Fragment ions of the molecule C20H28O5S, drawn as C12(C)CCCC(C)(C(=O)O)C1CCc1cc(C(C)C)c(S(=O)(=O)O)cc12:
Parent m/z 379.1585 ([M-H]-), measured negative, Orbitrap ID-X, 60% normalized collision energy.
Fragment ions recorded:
SMALL (0-5%): 250.0659 [C13H14O3S-], 291.1052 [C16H19O3S-], 319.1364 [C18H23O3S-]
MEDIUM (5-30%): 79.9570 [O3S-], 80.9648 [HO3S-], 263.0738 [C14H15O3S-], 265.0896 [C14H17O3S-], 278.0973 [C15H18O3S-], 363.1260 [C19H23O5S-]
LARGE (30-100%): 277.0894 [C15H17O3S-], 379.1572 [C20H27O5S-]
